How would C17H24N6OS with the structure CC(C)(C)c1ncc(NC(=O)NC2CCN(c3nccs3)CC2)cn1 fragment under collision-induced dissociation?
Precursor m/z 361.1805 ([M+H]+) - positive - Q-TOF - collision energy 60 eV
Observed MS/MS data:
178.0986 -- 100; 163.0751 -- 86
113.0177 -- 81; 148.0512 -- 42
162.0671 -- 33; 139.0338 -- 27
122.0355 -- 21; 135.0436 -- 17
167.0644 -- 11; 137.0961 -- 10
137.0721 -- 9; 86.0066 -- 8
152.1189 -- 8; 122.0724 -- 3
210.0684 -- 3; 111.0026 -- 3
